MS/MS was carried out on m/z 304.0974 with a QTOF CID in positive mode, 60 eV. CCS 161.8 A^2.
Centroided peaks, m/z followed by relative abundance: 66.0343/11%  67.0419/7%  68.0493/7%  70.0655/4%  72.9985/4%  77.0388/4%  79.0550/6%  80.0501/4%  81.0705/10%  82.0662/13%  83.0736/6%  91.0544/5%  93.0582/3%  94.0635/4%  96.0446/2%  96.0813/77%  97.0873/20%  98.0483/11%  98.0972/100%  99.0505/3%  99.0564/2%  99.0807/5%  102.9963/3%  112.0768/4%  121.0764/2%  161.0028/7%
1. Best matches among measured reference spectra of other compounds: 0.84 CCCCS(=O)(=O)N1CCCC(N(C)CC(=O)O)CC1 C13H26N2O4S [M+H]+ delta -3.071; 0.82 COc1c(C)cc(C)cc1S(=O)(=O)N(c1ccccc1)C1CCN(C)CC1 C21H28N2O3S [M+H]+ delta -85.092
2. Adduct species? [M+H]+
3. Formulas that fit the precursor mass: C12H13N7OS (-0.3 ppm), C11H15ClFN5O2 (+1.0 ppm), C16H14FNO4 (-1.9 ppm), C11H17N3O5S (+4.1 ppm); 51 CHNOPSFCl formulas within 10 ppm
4. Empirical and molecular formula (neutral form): C11H17N3O5S
5. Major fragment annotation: 98.0972 C6H12N+, 98.0483 C4H6N2O+, 96.0813 C6H10N+, 82.0662 C5H8N+, 66.0343 C4H4N+
6. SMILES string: C1CCC(CC)(C(=O)O)N1S(=O)(=O)c1c(N)noc1C
